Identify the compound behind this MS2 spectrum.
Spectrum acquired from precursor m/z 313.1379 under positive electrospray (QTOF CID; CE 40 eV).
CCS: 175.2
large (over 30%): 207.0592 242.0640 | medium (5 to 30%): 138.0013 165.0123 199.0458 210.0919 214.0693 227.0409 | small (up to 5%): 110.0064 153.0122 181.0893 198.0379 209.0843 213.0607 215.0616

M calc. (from [M+H]+): 313.1379 - 1.0073 = 312.1306 Da
10 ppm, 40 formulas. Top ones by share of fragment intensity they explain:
C12H19F3N2O4 +3.0 ppm, 83%
C18H20N2OS +3.2 ppm, 98%
C10H16N8O4 +3.8 ppm, 72%
C8H18F2N8OS +4.4 ppm, 69%
With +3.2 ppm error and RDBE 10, C18H20N2OS fits the fragments better than the alternatives.
The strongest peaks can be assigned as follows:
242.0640 C14H12NOS+, loss of pyrrolidine (C4H9N)
227.0409 C13H9NOS+, loss of C5H12N
214.0693 C13H12NS+, loss of C5H9NO
207.0592 C10H11N2OS+, loss of C8H10
199.0458 C12H9NS+, loss of C6H12NO
165.0123 C7H5N2OS+, loss of C11H16
138.0013 C6H4NOS+, loss of C12H17N
Putative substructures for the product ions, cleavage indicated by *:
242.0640 *C(=O)c1cccnc1Sc1cc(C)ccc1C
214.0693 *c1cccnc1Sc1cc(C)ccc1C
207.0592 *Sc1ncccc1C(=O)N1CCCC1
138.0013 *Sc1ncccc1C(*)=O
Final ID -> O=C(c1cccnc1Sc1cc(C)ccc1C)N1CCCC1 | C18H20N2OS
